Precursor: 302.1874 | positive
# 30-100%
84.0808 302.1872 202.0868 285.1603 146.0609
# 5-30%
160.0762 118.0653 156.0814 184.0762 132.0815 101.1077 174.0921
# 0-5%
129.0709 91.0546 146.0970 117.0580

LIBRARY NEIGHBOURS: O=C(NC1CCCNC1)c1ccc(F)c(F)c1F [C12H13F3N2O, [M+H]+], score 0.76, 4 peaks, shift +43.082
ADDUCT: [M+H]+
NEUTRAL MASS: 301.1790
FORMULA: C17H23N3O2
PRECURSOR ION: C17H24N3O2+
FRAGMENTS: 285.1603 C17H21N2O2+; 202.0868 C12H12NO2+; 184.0762 C12H10NO+; 160.0762 C10H10NO+; 156.0814 C11H10N+; 146.0609 C9H8NO+; 118.0653 C8H8N+; 84.0808 C5H10N+
NEUTRAL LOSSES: H3N (ammonia) to 285.1603
DIAGNOSTIC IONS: 84.0808 = tetrahydropyridinium (piperidine type)
SMILES: NC1CCCN(C(=O)CCCc2ccc3c(c2)CC(=O)N3)C1
INSTRUMENT: Bruker timsTOF Pro 2
COLLISION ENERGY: stepped 20/40/60 eV
